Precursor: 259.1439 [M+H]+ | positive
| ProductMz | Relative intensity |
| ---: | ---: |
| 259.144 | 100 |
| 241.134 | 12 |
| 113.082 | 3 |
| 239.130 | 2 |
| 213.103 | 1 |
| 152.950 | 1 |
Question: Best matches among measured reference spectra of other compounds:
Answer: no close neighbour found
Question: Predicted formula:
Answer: C15H18N2O2
Question: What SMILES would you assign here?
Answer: COc1cccc2c(N3CCCC(O)C3)nccc12
Question: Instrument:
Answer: Orbitrap ID-X
Question: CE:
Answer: NCE 20
